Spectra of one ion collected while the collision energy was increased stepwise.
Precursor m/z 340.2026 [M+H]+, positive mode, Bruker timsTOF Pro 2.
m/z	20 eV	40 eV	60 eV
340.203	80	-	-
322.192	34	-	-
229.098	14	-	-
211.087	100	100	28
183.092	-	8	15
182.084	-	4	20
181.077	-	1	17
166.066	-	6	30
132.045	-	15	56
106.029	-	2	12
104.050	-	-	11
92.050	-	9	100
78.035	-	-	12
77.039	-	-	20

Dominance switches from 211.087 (C13H11N2O+) to 92.050 (C6H6N+) across the collision energy range.
Fragmentation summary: 322.192 C20H24N3O+; 211.087 C13H11N2O+; 183.092 C12H11N2+; 182.084 C12H10N2+; 181.077 C12H9N2+; 166.066 C12H8N+; 132.045 C8H6NO+; 104.050 C7H6N+
Anyone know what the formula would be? C20H25N3O2
SMILES: O=C(NCC1CCCCC1O)c1ccccc1NCc1cccnc1
